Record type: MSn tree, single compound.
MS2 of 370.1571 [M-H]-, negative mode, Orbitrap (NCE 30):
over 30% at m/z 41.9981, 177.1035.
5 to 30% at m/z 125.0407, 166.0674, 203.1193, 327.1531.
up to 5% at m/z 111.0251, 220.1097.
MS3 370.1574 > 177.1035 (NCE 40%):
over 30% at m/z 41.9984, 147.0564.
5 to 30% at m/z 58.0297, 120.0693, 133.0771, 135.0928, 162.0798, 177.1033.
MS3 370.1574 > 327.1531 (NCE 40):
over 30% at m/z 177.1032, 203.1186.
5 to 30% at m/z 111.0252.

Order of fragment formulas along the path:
C20H21FN3O3- -(C10H8FNO2)-> C10H13N2O-
C20H21FN3O3- -(CHNO)-> C19H20FN2O2-
Question: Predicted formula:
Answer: C20H22FN3O3
Question: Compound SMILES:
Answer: CC(=O)Nc1c(C)cc(NC(=O)NC2COc3ccc(F)cc3C2)cc1C
Question: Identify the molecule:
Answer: N-(4-{[(6-fluoro-3,4-dihydro-2H-1-benzopyran-3-yl)carbamoyl]amino}-2,6-dimethylphenyl)acetamide
